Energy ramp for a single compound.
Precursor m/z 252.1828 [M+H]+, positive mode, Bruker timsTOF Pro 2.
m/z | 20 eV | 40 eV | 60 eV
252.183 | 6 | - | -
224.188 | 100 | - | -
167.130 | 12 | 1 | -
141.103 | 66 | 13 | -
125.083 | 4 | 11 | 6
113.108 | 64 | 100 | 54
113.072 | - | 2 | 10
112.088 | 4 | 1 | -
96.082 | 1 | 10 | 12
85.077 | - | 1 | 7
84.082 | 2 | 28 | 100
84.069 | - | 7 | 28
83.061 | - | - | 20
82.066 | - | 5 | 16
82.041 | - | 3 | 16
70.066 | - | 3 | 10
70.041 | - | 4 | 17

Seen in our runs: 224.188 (C11H22N5+) tops the low-energy scan, 84.082 (C5H10N+) tops the high-energy scan.
- State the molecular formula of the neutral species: C12H21N5O
- Resolved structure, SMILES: CC(C)n1ncnc1CN1CCNC(=O)C1CC
- Best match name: 3-ethyl-4-{[1-(propan-2-yl)-1H-1,2,4-triazol-5-yl]methyl}piperazin-2-one
